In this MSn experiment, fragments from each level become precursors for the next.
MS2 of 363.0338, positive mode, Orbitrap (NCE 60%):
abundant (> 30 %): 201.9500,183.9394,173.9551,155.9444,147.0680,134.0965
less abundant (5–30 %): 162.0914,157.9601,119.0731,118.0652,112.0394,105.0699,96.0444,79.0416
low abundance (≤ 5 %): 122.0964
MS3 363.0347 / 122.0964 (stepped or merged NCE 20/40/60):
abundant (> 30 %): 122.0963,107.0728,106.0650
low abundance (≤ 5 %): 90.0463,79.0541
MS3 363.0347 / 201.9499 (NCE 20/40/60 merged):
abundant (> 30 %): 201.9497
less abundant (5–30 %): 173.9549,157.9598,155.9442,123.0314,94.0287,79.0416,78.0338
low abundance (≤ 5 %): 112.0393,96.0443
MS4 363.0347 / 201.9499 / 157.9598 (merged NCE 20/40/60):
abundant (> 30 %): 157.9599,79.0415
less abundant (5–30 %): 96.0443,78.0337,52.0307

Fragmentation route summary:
C16H16BrN2O3+, minus C8H4BrNO3 gives C8H12N+
C16H16BrN2O3+, minus C10H11NO gives C6H5BrNO2+, minus CO2 gives C5H5BrN+
Q: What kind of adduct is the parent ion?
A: [M+H]+
Q: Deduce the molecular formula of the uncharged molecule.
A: C16H15BrN2O3
Q: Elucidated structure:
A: Cc1cccc(N(C)C(=O)COC(=O)c2cncc(Br)c2)c1
Q: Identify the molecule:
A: [methyl(3-methylphenyl)carbamoyl]methyl 5-bromopyridine-3-carboxylate
